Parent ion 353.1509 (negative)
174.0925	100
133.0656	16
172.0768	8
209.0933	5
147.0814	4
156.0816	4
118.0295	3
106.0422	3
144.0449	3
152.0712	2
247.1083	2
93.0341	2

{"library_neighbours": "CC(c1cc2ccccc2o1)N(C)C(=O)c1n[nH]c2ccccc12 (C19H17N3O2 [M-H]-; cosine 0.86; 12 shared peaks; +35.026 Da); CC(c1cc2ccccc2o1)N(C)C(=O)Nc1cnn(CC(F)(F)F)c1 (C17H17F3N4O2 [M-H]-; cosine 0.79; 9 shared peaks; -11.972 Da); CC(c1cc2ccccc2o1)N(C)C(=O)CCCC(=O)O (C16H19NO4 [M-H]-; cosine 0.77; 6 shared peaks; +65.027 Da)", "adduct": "[M-H]-", "formula": "C20H22N2O4", "precursor_ion": "C20H21N2O4-", "fragments": "209.0933 C10H13N2O3-; 174.0925 C11H12NO-; 172.0768 C11H10NO-; 156.0816 C11H10N-; 147.0814 C10H11O-; 133.0656 C9H9O-; 118.0295 C7H4NO-", "smiles": "COC(=O)c1c(C)[nH]c(C(=O)N(C)C(C)c2cc3ccccc3o2)c1C", "name": "methyl 5-{[1-(1-benzofuran-2-yl)ethyl](methyl)carbamoyl}-2,4-dimethyl-1H-pyrrole-3-carboxylate", "instrument": "Bruker timsTOF Pro 2", "collision_energy": "40 eV", "ccs": "193.8"}
